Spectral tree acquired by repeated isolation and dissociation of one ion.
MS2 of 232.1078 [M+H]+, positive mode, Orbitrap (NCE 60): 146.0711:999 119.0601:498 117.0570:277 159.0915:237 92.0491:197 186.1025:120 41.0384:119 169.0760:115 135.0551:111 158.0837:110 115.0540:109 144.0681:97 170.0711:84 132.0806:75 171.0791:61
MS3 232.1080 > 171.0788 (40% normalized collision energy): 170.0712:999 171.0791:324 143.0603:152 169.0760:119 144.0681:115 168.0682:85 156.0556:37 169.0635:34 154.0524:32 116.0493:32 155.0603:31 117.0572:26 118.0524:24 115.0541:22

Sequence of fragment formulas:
C12H14N3O2+ -(C2H5O2)-> C10H9N3+
Question: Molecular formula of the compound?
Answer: C12H13N3O2
Question: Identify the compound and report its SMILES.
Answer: Cc1cnc2c(c1)c(C1CC1)nn2CC(=O)O
